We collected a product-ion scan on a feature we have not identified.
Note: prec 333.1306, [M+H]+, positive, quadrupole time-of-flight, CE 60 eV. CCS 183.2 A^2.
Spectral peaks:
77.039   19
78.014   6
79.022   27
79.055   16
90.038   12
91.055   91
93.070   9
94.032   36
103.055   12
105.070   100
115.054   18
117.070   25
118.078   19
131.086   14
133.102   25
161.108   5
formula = C14H24N2O3S2
smiles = CC(C)(C)c1ccc(S(=O)(=O)NCCN=S(C)(C)=O)cc1
name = {[2-(4-tert-butylbenzenesulfonamido)ethyl]imino}dimethyl-lambda6-sulfanone
